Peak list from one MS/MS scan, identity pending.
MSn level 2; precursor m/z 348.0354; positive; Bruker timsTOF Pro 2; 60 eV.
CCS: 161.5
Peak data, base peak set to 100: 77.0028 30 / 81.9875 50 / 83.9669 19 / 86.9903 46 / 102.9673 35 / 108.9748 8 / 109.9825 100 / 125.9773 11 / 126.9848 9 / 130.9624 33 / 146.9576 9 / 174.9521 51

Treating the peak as [M+H]+ leaves a neutral of 348.0354 - 1.0073 = 347.0281 Da.
formula_candidates=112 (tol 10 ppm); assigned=C11H13F4NO3S2; error=+2.4 ppm; rdbe=4
Here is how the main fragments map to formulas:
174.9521 C5H3O3S2+, loss of C6H11F4N
130.9624 C4H3OS2+, loss of C7H11F4NO2
109.9825 C5H2OS+, loss of C6H12F4NO2S
108.9748 C5HOS+, loss of C6H13F4NO2S
102.9673 C3H3S2+, loss of C8H11F4NO3
81.9875 C4H2S+, loss of C7H12F4NO3S
Pieces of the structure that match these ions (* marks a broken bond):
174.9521 *C(=O)c1sccc1S(*)(=O)=O
109.9825 *C(=O)c1sccc1*
108.9748 *C(=O)c1sccc1*
81.9875 *c1ccsc1*
Spectrum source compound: C(C(F)F)N(CCC)C(=O)c1sccc1S(=O)(=O)C(F)F, C11H13F4NO3S2.
